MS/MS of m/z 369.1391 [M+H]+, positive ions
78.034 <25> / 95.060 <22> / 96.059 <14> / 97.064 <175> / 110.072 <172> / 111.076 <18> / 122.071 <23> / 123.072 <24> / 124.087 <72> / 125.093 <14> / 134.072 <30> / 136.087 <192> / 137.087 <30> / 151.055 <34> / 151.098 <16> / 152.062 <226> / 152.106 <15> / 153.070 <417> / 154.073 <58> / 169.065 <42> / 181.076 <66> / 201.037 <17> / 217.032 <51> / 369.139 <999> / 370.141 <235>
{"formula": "C19H20N4O2S", "fragments": "153.070 C12H9+; 152.062 C12H8+; 136.087 C7H10N3+", "rdbe": "12", "smiles": "Cc1nc2n(n1)CC(NS(=O)(=O)c1ccc(-c3ccccc3)cc1)CC2", "instrument": "Bruker timsTOF Pro 2", "collision_energy": "stepped 20/40/60 eV", "ccs": "193.7"}
